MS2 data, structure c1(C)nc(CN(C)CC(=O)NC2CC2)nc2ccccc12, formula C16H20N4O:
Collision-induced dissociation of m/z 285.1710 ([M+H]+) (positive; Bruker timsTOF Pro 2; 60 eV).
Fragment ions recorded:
mz: 116.050; 89.039; 159.092; 157.077; 128.050; 130.066; 145.077
norm. int.: 100; 20; 11; 11; 11; 9; 5
annotation: -; -; C10H11N2+; C10H9N2+; C9H6N+; -; C9H9N2+
